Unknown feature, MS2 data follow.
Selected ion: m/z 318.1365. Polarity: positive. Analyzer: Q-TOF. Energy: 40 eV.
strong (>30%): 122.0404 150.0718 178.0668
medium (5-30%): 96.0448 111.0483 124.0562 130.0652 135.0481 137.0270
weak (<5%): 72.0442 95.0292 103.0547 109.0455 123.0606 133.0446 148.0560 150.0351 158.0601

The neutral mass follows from [M+H]+ as 318.1365 - 1.0073 = 317.1292 Da.
Mass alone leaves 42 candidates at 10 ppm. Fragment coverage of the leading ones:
C15H16FN5O2 +1.3 ppm, 100%
C12H17F2N5O3 -2.3 ppm, 99%
C13H21FN3O3P -3.9 ppm, 99%
C12H20FN5O2S -9.3 ppm, 99%
Formula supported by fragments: C15H16FN5O2, +1.3 ppm, RDBE 10.
Explaining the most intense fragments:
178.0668 C10H9FNO+, loss of C5H8N4O
150.0718 C9H9FN+, loss of C6H8N4O2
135.0481 C8H6FN+, loss of C7H11N4O2
130.0652 C9H8N+, loss of C6H9FN4O2
124.0562 C7H7FN+, loss of C8H10N4O2
122.0404 C7H5FN+, loss of C8H12N4O2
111.0483 C6H6FN+, loss of C9H11N4O2
95.0292 C6H4F+, loss of C9H13N5O2
72.0442 C3H6NO+, loss of C12H11FN4O
Cleaved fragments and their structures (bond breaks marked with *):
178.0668 *C1CCN(c2ccccc2F)C1=O
135.0481 *CCN(*)c1ccccc1F
124.0562 *CN(*)c1ccccc1F
122.0404 *CN(*)c1ccccc1F
Spectrum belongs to 1-[1-(2-fluorophenyl)-2-oxopyrrolidin-3-yl]-N,N-dimethyl-1H-1,2,3-triazole-4-carboxamide (C15H16FN5O2); structure given as CN(C)C(=O)c1cn(C2CCN(c3ccccc3F)C2=O)nn1.
Spatial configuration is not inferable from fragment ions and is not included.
